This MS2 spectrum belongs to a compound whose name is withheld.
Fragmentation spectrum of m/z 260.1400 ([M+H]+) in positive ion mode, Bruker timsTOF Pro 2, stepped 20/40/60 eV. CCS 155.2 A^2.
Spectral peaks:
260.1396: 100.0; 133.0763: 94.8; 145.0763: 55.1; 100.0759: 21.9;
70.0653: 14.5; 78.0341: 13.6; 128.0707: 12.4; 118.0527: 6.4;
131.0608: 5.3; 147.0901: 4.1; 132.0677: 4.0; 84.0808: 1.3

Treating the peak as [M+H]+ leaves a neutral of 260.1400 - 1.0073 = 259.1327 Da.
12 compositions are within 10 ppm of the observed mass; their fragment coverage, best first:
C14H17N3O2 +2.5 ppm, 97%
C7H14FN9O +8.4 ppm, 93%
C11H18FN3O3 -1.9 ppm, 27%
C12H22NO3P -3.9 ppm, 27%
Taking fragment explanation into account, C14H17N3O2 ranks highest (+2.5 ppm; RDBE 8).
The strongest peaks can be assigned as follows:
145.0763 C9H9N2+, loss of C5H9NO2
133.0763 C8H9N2+, loss of C6H9NO2
100.0759 C5H10NO+, loss of C9H8N2O
78.0341 C5H4N+, loss of C9H14N2O2
70.0653 C4H8N+, loss of C10H10N2O2; pyrrolinium (proline/pyrrolidine immonium)
Portions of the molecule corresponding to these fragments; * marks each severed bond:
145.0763 *Cc1c(C)nc2ccccn12
133.0763 *c1c(C)nc2ccccn12
100.0759 *C(=O)C1CCCN1*
70.0653 *C1CCCN1*
The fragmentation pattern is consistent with Cc1nc2ccccn2c1CN1CCCC1C(=O)O, formula C14H17N3O2.
